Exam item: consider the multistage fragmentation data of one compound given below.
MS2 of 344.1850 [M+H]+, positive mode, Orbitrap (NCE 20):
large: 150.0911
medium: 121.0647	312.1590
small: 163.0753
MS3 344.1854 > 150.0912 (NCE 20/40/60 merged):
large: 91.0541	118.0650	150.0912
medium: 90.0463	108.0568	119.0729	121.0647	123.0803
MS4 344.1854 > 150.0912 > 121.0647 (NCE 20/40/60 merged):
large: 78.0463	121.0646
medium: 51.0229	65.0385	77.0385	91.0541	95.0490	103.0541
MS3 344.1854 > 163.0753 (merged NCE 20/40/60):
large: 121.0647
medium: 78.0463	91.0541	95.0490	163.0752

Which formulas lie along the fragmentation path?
C20H26NO4+ -(C11H14O3)-> C9H12NO+ -(CH3N)-> C8H9O+
C20H26NO4+ -(C10H15NO2)-> C10H11O2+
{"formula": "C20H25NO4", "smiles": "O(C)C(CNC(=O)CCc1ccc(OC)cc1)c1cccc(OC)c1"}
